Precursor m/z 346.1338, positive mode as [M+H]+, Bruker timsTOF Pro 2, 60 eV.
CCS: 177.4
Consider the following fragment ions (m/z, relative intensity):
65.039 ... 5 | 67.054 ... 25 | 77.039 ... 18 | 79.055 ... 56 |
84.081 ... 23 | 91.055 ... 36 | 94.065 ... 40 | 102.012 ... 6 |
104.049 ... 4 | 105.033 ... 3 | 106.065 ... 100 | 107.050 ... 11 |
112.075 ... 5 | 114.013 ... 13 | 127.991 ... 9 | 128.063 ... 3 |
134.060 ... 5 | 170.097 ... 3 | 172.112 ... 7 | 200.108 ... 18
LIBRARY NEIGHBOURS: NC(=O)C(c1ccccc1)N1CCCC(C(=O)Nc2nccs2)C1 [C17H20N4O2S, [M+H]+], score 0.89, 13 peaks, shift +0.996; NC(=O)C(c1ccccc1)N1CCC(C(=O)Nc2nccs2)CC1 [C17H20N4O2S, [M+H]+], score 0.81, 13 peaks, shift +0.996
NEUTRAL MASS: 345.1259
FORMULA: C16H19N5O2S
FRAGMENTS: 106.065 C7H8N+; 94.065 C6H8N+; 79.055 C6H7+
GROUPS: amide; tertiary amine; benzene ring; piperidine
SMILES: NC(=O)C(c1ccccc1)N1CCCC(C(=O)Nc2nncs2)C1
